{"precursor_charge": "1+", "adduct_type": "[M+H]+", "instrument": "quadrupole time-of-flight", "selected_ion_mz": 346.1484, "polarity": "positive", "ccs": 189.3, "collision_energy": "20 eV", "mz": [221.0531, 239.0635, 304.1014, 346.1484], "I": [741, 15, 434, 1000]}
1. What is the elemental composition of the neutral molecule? C17H17F2N5O
2. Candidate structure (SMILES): Cc1cn(-c2c(F)cccc2F)nc1C(=O)Nc1cnn(C(C)C)c1
